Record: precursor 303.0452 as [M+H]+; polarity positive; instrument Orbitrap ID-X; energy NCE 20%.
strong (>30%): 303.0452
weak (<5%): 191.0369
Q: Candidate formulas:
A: C10H9F2N4O3P (-0.4 ppm), C16H12Cl2N2 (+0.6 ppm), C11H9ClF2N4O2 (-0.9 ppm), C13H13Cl2FN2O (-3.2 ppm); 36 CHNOPSFCl formulas within 5 ppm
Q: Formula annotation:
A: C16H12Cl2N2
Q: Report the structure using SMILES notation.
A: Nc1nc2cc(Cl)ccc2cc1Cc1ccc(Cl)cc1
